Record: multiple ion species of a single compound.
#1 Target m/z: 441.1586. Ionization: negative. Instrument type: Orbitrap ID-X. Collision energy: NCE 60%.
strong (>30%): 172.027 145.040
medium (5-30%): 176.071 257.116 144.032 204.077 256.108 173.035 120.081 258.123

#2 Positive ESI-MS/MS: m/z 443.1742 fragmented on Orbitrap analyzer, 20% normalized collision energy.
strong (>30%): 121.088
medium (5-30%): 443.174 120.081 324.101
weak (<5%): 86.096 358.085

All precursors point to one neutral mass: 442.1659 from 441.1586 as [M-H]-; 442.1669 from 443.1742 as [M+H]+.
Chemical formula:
C22H26N4O4S
Annotated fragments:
from the [M+H]+ precursor, 324.101 C14H18N3O4S+; 121.088 C8H11N+; 120.081 C8H10N+; 86.096 C5H12N+
Top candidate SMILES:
Cc1ccc(N(C)S(=O)(=O)c2cc(-c3[nH]ncc3C(=O)N3CCCCC3)oc2C)cc1
Structure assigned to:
N,2-DIMETHYL-N-(4-METHYLPHENYL)-5-[4-(PIPERIDINE-1-CARBONYL)-1H-PYRAZOL-5-YL]FURAN-3-SULFONAMIDE
